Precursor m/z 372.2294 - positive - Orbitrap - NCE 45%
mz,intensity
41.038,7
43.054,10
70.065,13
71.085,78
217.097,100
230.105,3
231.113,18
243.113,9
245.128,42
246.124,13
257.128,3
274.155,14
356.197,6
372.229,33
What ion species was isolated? [M+H]+. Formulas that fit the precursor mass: C18H36ClF2NS (-1.0 ppm), C13H31ClFN7O2 (+2.5 ppm), C21H29N3O3 (+3.3 ppm), C19H26FN7 (-3.4 ppm), C19H31F2N3S (+3.9 ppm); 22 CHNOPSFCl formulas within 5 ppm. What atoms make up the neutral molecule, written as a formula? C21H29N3O3. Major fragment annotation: 274.155 C15H20N3O2+; 245.128 C14H17N2O2+; 231.113 C13H15N2O2+; 217.097 C12H13N2O2+; 71.085 C5H11+. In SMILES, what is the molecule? COc1ccc(-c2cc3n(n2)CCCN(C(=O)C(CC)CC)C3)cc1OC. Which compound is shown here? 1-[2-(3,4-DIMETHOXYPHENYL)-4H,5H,6H,7H,8H-PYRAZOLO[1,5-A][1,4]DIAZEPIN-5-YL]-2-ETHYLBUTAN-1-ONE.
